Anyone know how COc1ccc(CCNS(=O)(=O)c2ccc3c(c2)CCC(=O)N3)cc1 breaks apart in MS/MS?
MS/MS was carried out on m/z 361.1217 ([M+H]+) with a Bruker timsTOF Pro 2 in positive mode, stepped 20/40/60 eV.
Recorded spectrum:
mass/charge,Abund
135.0814,100
105.0704,22
118.0653,15
162.0550,14
146.0613,13
77.0398,9
119.0751,8
107.0696,8
134.0593,8
106.0666,7
210.0231,6
79.0549,5
117.0572,5
127.0419,5
109.0455,4
202.1217,4
